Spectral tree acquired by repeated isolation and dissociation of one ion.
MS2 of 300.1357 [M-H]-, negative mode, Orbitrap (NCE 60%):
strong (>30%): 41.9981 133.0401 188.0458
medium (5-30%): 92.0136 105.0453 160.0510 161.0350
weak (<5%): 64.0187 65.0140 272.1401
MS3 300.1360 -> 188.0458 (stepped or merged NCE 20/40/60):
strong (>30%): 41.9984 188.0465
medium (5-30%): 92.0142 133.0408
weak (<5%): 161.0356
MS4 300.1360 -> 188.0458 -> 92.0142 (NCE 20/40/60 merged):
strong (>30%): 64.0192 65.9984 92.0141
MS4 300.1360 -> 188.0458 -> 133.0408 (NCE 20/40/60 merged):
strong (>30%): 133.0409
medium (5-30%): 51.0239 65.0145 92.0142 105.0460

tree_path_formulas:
C16H18N3O3- -(C7H12O)-> C9H6N3O2- -(C2HNO)-> C7H5N2O-
Molecular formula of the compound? C16H19N3O3
Elucidated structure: O=C(c1cc(-c2ccoc2)n[nH]1)N1CC(C2CCOCC2)C1
